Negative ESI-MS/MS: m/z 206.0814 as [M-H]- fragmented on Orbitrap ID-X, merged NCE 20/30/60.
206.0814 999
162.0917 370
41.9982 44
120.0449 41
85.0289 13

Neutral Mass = 207.0895
Formula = C11H13NO3
Fragments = 162.0917 C10H12NO-; 120.0449 C7H6NO-; 41.9982 CNO-
Neutral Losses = CO2 (carbon dioxide) to 162.0917
Name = N-benzoyl-2-methylalanine
Smiles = CC(C)(NC(=O)c1ccccc1)C(=O)O
